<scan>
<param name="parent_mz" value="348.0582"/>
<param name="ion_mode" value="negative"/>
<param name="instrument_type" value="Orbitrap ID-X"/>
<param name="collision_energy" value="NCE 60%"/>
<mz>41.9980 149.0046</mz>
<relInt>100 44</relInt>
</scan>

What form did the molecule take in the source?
[M-H]-
Which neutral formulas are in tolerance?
C16H16ClN3O2S (+0.9 ppm), C10H11F3N7O2P (-2.6 ppm), C14H12F5N3S (-5.0 ppm); 53 CHNOPSFCl formulas within 5 ppm
Which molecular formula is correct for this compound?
C16H16ClN3O2S
Connectivity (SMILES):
S=C(NC(=O)c1ccc(OCCC)cc1)Nc1cccnc1Cl
Compound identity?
N-[(2-chloropyridin-3-yl)carbamothioyl]-4-propoxybenzamide
